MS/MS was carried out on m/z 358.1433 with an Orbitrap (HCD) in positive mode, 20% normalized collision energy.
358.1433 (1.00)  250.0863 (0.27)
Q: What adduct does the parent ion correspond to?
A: [M+H]+
Q: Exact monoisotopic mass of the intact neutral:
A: 357.1365
Q: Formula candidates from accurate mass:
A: C15H29ClFNOS2 (-0.8 ppm), C23H19NO3 (-1.3 ppm), C18H28ClNS2 (+2.4 ppm), C20H20FNO4 (-4.5 ppm); 38 CHNOPSFCl formulas within 5 ppm
Q: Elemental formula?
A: C23H19NO3
Q: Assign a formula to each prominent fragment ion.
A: 250.0863 C16H12NO2+
Q: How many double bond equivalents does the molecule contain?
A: 15
Q: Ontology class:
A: Diphenylmethanes
Q: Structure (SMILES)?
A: COc1ccc(C(=C2C(=O)Nc3ccccc32)c2ccc(OC)cc2)cc1
